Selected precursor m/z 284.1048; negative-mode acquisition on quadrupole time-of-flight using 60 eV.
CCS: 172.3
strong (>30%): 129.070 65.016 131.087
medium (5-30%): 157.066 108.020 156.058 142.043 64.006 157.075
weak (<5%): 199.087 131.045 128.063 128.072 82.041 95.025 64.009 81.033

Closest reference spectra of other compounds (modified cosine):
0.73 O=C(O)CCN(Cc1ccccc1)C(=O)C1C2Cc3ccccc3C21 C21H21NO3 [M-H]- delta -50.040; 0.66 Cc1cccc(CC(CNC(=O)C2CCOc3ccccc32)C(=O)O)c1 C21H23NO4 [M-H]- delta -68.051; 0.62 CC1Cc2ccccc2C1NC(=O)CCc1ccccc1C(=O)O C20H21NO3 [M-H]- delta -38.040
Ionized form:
[M-H]-
Exact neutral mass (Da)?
285.1113
Possible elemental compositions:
C15H15N3O3 (+2.6 ppm), C12H19ClF3NO (+4.7 ppm), C8H12FN9O2 (+8.0 ppm); 28 CHNOPSFCl formulas within 10 ppm
What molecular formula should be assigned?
C15H15N3O3
Major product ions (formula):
157.066 C11H9O-, 131.087 C10H11-, 129.070 C10H9-, 108.020 C4H2N3O-, 65.016 C3HN2-
Report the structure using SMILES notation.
Cc1cccc(C2CC2C(=O)Nc2cc(C(=O)O)[nH]n2)c1
Can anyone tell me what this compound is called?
rac-3-[(1R,2R)-2-(3-methylphenyl)cyclopropaneamido]-1H-pyrazole-5-carboxylic acid
